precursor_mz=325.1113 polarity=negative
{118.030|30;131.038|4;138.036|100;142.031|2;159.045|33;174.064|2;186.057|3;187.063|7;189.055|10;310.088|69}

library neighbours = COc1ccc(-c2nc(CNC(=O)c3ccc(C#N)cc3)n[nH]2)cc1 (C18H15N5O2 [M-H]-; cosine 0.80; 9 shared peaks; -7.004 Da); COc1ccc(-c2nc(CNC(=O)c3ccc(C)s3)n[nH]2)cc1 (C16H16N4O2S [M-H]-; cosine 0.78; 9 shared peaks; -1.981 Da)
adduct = [M-H]-
candidate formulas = C17H15FN4O2 (+2.1 ppm), C16H20ClFN2O2 (-3.5 ppm), C14H16F6N2 (-9.8 ppm); 55 CHNOPSFCl formulas within 10 ppm
formula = C17H15FN4O2
fragments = 310.088 C16H11FN4O2-, 187.063 C9H7N4O-, 138.036 C7H5FNO-, 118.030 C7H4NO-
smiles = COc1ccc(-c2nc(CNC(=O)c3cccc(F)c3)n[nH]2)cc1
instrument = Bruker timsTOF Pro 2
collision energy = 40 eV
ccs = 193.3
